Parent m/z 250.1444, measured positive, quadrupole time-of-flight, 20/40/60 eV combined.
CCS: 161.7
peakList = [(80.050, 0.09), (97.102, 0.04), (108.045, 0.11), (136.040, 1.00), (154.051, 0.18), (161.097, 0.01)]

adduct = [M+H]+
neutral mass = 249.1365
formula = C14H19NO3
fragments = 154.051 C7H8NO3+, 136.040 C7H6NO2+, 108.045 C6H6NO+, 97.102 C7H13+, 80.050 C5H6N+
smiles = Cc1ccc(C(=O)OCC2CCCCC2)c(=O)[nH]1
